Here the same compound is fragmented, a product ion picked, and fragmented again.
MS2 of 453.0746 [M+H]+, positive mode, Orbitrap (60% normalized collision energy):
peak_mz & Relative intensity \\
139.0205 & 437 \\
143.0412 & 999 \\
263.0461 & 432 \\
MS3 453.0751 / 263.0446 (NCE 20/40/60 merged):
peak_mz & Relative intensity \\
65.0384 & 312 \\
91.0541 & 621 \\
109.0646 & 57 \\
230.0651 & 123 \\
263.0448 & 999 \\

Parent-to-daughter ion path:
C20H19F2N2O4S2+, minus C7H10O4S gives C13H9F2N2S+
{"formula": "C20H18F2N2O4S2", "smiles": "Cc1ccc(S(=O)(=O)Nc2cc(F)c(F)cc2NS(=O)(=O)c2ccc(C)cc2)cc1"}
